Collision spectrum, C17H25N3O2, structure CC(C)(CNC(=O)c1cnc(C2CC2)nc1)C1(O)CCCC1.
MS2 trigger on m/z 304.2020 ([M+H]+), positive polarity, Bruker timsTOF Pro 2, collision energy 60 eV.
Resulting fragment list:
m/z 120.0685/100 = C7H8N2+|81.0455/62 = C4H5N2+|119.0609/48 = C7H7N2+|82.0294/30|176.0826/24 = C9H10N3O+|109.0401/16 = C5H5N2O+|92.0501/15 = C6H6N+|135.0559/13 = C7H7N2O+|68.0504/11 = C4H6N+|137.0716/10|147.0558/10 = C8H7N2O+|148.0876/9 = C8H10N3+|149.0713/9 = C8H9N2O+|94.0653/9 = C6H8N+|188.0822/8 = C10H10N3O+|93.0453/8 = C5H5N2+|164.0820/7 = C8H10N3O+|93.0574/7 = C6H7N+|80.0501/7 = C5H6N+|70.0295/5
CCS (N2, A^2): 183.7
